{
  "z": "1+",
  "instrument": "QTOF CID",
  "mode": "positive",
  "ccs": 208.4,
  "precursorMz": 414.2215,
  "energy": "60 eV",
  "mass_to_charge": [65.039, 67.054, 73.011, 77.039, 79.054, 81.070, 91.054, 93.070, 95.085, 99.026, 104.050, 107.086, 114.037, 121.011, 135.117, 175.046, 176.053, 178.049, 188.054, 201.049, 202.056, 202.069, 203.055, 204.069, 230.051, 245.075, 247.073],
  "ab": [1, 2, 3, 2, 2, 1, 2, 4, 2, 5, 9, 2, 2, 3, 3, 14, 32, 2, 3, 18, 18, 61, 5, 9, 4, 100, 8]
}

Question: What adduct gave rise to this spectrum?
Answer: [M+H]+
Question: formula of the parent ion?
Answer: C23H32N3O2S+
Question: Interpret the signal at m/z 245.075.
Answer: C13H13N2OS+
Question: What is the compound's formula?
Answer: C23H31N3O2S
Question: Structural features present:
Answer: alcohol; urea; benzene ring; pyrrolidine; thiazole
Question: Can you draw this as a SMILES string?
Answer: c1ccccc1-c1nc(C)c(C(C)NC(=O)N2CC(O)CC2C2CCCCC2)s1
